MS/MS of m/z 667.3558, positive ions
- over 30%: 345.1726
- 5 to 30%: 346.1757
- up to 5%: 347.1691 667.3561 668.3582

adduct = [2M+Na]+
formula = C16H26N4OS
fragments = 345.1726 C16H26N4NaOS+
instrument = Bruker timsTOF Pro 2
collision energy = 20 eV
ccs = 259.6
